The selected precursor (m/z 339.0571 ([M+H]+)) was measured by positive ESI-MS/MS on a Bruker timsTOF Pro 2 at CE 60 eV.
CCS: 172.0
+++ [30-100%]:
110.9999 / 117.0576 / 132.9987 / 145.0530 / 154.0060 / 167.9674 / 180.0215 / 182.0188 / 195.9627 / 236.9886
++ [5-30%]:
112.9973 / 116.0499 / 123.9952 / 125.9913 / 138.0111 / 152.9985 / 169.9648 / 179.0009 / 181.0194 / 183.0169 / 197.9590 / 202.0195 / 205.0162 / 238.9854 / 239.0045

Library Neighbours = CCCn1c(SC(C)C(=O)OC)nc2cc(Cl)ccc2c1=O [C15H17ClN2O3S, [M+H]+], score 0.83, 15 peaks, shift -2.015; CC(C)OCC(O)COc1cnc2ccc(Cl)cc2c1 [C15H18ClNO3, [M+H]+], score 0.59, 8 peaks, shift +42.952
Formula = C15H15ClN2O3S
Precursor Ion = C15H16ClN2O3S+
Fragments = 239.0045 C10H8ClN2OS+, 236.9886 C10H6ClN2OS+, 202.0195 C10H6N2OS+, 195.9627 C8H3ClNOS+, 179.0009 C8H4ClN2O+
Rdbe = 9
Smiles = C=CCn1c(SC(C)C(=O)OC)nc2ccc(Cl)cc2c1=O
